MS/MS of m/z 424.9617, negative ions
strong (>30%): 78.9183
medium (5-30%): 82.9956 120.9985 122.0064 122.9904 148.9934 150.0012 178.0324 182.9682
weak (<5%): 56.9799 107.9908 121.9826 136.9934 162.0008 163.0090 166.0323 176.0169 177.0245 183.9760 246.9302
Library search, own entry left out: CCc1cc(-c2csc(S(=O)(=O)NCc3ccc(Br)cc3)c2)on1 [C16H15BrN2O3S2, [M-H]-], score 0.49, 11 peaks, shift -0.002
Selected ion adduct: [M-H]-
Write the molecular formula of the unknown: C16H15BrN2O3S2
What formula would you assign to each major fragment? 182.9682 C6H3N2OS2-, 178.0324 C9H8NOS-, 150.0012 C7H4NOS-, 148.9934 C7H3NOS-, 122.0064 C6H4NS-, 120.9985 C6H3NS-, 82.9956 C4H3S-, 78.9183 Br-
Inferred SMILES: CCc1cc(-c2csc(S(=O)(=O)Nc3ccc(C)cc3Br)c2)on1
Give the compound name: N-(2-bromo-4-methylphenyl)-4-(3-ethyl-1,2-oxazol-5-yl)thiophene-2-sulfonamide
Which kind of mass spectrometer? Orbitrap ID-X
Which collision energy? NCE 60%
